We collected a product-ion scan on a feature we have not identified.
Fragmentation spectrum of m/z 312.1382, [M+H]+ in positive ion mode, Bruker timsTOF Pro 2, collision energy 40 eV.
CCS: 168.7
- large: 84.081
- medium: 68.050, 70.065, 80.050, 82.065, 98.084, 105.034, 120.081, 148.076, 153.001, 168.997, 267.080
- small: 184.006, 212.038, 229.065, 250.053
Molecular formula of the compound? C14H21N3O3S
What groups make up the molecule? amide; secondary amine; sulfonamide; benzene ring; pyrrolidine
Inferred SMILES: C1CNC(CNS(=O)(=O)c2cccc(C(=O)N(C)C)c2)C1
Exam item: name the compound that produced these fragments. N,N-dimethyl-3-{[(pyrrolidin-2-yl)methyl]sulfamoyl}benzamide
